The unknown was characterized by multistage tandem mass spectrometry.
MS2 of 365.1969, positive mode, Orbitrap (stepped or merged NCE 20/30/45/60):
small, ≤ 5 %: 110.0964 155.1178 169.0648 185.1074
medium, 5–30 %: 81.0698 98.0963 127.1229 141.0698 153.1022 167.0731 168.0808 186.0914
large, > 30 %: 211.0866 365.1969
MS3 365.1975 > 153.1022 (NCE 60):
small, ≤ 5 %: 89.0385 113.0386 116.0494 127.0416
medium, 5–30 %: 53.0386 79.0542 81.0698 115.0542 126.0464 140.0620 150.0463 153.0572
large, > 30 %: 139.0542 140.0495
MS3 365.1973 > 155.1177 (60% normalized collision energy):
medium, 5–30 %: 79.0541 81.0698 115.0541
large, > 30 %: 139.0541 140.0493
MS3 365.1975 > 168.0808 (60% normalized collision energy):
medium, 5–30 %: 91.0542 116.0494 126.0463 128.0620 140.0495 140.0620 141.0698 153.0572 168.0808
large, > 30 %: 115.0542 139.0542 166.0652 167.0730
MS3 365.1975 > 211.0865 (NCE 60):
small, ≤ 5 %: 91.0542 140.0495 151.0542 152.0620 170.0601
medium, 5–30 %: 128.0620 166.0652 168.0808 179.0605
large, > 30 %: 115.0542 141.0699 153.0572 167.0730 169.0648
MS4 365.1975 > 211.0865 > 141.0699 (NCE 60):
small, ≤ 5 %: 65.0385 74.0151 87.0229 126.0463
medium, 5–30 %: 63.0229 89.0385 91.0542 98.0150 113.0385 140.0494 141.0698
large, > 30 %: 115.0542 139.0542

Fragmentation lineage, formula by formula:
C21H25N4O2+ -(C13H12N2O)-> C8H13N2O+
C21H25N4O2+ -(C13H10N2O)-> C8H15N2O+
C21H25N4O2+ -(C9H15N3O2)-> C12H10N+
C21H25N4O2+ -(C8H14N2O)-> C13H11N2O+
Adduct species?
[M+H]+
Proposed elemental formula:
C21H24N4O2
Please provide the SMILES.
Cc1nc(NC(=O)N2CC(=O)NC3CCCCC32)ccc1-c1ccccc1
